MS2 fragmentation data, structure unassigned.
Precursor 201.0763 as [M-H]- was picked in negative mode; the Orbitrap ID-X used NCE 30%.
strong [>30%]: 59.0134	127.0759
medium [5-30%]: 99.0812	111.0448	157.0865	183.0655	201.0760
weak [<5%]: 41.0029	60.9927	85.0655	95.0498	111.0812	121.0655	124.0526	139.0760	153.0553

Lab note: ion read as [M-H]-, so M = 201.0763 + 1.0073 = 202.0836 Da.
Mass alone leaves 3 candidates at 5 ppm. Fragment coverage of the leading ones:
C9H14O5 -2.7 ppm, 100%
C5H10F4N4 -2.9 ppm, 0%
C10H15FOS +4.0 ppm, 9%
Result: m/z 127.0759 explained (C7H11O2-, C9H14O5); not explained (C10H15FOS).
The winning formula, C9H14O5, shows a -2.7 ppm deviation and RDBE 3.
Annotated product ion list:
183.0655 C9H11O4-, loss of water (H2O)
157.0865 C8H13O3-, loss of carbon dioxide (CO2)
153.0553 C8H9O3-, loss of CH4O2
127.0759 C7H11O2-, loss of C2H2O3
111.0448 C6H7O2-, loss of C3H6O3
99.0812 C6H11O-, loss of C3H2O4
59.0134 C2H3O2-, loss of C7H10O3; acetate or sugar cross-ring ion
Here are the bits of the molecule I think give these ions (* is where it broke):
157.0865 *C1(C(C)(O)CC)COC(=O)C1
So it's C(C)(O)(CC)C1(C(=O)O)COC(=O)C1, which fits C9H14O5.
